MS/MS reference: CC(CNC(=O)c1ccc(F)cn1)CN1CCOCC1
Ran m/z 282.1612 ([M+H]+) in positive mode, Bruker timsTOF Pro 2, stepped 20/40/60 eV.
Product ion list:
strong (>30%): 282.1621 [C14H21FN3O2+] 195.0934 [C10H12FN2O+] 153.0464 [C7H6FN2O+] 124.0199 [C6H3FNO+] 96.0248 [C5H3FN+]
medium (5-30%): 177.0828 [C10H10FN2+] 123.0357 [C6H4FN2+] 76.0181 [C5H2N+]
weak (<5%): 141.0469 [C6H6FN2O+] 100.0759 [C5H10NO+]
CCS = 161.7
